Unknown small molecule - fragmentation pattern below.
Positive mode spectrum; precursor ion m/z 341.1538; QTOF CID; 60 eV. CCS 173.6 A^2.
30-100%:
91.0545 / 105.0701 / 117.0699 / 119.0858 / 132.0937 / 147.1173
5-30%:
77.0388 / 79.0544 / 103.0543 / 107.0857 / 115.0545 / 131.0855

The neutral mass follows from [M+H]+ as 341.1538 - 1.0073 = 340.1465 Da.
For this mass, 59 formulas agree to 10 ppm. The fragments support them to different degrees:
C24H20O2 +0.6 ppm, 100%
C17H20N6S -1.4 ppm, 100%
C19H23F3S -2.2 ppm, 100%
C18H26Cl2N2 -2.3 ppm, 100%
C16H24N2O4S +2.5 ppm, 100%
Fragments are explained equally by C16H24N2O4S and C24H20O2; identified formula C16H24N2O4S (+2.5 ppm, RDBE 6).
Fragments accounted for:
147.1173 C11H15+, loss of C5H10N2O4S
132.0937 C10H12+, loss of C6H13N2O4S
131.0855 C10H11+, loss of C6H14N2O4S
77.0388 C6H5+, loss of C10H20N2O4S; phenyl
Fragment-to-structure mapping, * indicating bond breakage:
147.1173 *c1c(C)c(C)c(C)c(C)c1C
The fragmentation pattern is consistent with Cc1c(C)c(C)c(S(=O)(=O)N2CCOC(C(N)=O)C2)c(C)c1C, formula C16H24N2O4S.
Spatial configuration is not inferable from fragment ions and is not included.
